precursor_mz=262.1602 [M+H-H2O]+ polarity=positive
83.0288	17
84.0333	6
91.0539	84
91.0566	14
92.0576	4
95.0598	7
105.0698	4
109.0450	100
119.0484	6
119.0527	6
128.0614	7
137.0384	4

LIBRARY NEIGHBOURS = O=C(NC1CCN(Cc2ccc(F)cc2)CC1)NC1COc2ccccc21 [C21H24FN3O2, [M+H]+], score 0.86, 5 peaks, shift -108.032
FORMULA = C16H22FNO2
FRAGMENTS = 119.0484 C8H7O+; 109.0450 C7H6F+; 91.0539 C7H7+
RDBE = 6
SMILES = Cc1ccc(F)cc1C(=O)NCCC1CCOC(C)C1
NAME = 5-fluoro-2-methyl-N-[2-(2-methyloxan-4-yl)ethyl]benzamide
INSTRUMENT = Bruker timsTOF Pro 2
COLLISION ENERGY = 60 eV
CCS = 160.9
